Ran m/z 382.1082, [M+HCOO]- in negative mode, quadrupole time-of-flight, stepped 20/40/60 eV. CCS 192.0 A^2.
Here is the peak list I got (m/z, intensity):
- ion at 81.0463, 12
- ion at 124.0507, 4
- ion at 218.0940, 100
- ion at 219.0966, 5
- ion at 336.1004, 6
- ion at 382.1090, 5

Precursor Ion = C16H20N3O6S-
Formula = C15H19N3O4S
Groups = amide, furan, pyrazole
Smiles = Cc1c(C(=O)NCCc2ccco2)cnn1C1CCS(=O)(=O)C1
